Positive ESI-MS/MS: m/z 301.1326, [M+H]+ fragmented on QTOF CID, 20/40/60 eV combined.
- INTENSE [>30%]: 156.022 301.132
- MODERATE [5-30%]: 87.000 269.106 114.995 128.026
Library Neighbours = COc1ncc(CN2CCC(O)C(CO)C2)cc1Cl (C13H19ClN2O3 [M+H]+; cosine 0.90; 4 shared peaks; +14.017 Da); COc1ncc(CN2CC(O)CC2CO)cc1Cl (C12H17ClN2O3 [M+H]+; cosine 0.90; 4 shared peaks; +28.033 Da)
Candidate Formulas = C10H22FN2O5P (+1.0 ppm), C12H20N4O3S (-1.0 ppm), C9H18F2N4O5 (+2.7 ppm), C14H21ClN2O3 (+4.2 ppm), C10H17FN8S (-9.2 ppm); 35 CHNOPSFCl formulas within 10 ppm
Formula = C14H21ClN2O3
Smiles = COc1ncc(CN2CCCC(CO)(OC)C2)cc1Cl
